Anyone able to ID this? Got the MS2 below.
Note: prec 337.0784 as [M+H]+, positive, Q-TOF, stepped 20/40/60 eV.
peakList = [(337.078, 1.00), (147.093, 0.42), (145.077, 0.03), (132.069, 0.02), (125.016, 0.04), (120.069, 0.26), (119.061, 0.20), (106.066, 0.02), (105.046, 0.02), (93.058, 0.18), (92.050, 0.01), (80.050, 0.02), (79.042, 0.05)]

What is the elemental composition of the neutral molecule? C16H17ClN2O2S. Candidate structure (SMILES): O=S(=O)(Cc1cccc(Cl)c1)N1CCCC1c1ccncc1.
